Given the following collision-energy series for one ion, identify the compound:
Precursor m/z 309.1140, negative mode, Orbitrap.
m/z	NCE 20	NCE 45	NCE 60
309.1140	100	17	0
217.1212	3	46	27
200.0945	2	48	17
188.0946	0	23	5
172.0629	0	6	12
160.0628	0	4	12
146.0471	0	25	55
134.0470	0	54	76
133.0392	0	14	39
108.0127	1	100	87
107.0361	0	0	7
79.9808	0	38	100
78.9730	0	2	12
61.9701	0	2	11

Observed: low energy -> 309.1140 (C12H17N6O2S-) base peak; high energy -> 79.9808 (H2NO2S-) base peak.
Which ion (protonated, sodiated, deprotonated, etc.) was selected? [M-H]-
What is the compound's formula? C12H18N6O2S
Best-matching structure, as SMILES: CCS(=O)(=O)NC1CCN(c2ncnc3nc[nH]c23)CC1
